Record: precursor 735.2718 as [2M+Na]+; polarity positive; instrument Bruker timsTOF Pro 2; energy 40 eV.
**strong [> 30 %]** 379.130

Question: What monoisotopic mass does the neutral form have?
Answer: 356.1406
Question: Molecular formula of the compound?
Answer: C16H24N2O5S
